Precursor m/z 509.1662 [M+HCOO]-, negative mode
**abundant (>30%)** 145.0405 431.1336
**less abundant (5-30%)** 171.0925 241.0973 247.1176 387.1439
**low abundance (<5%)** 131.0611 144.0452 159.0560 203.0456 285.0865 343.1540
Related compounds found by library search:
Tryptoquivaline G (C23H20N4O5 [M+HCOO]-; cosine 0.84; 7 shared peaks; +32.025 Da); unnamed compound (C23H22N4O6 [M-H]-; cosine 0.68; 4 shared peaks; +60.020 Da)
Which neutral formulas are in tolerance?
C27H29ClN2OS (-2.0 ppm), C24H24N4O6 (-3.4 ppm), C25H22F2N4O3 (+4.3 ppm); 138 CHNOPSFCl formulas within 5 ppm
Q: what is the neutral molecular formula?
C24H24N4O6
Top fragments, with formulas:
431.1336 C23H19N4O5-, 285.0865 C15H13N2O4-, 241.0973 C14H13N2O2-, 203.0456 C10H7N2O3-, 171.0925 C11H11N2-, 159.0560 C9H7N2O-, 145.0405 C8H5N2O-, 131.0611 C8H7N2-
Annotation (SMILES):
COC(=O)C(CC1(O)c2ccccc2N2C(=O)C(C)(C)N(O)C21)n1cnc2ccccc2c1=O
Compound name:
Tryptoquivaline R
Instrument:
Orbitrap ID-X
Which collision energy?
NCE 15/20/60 merged
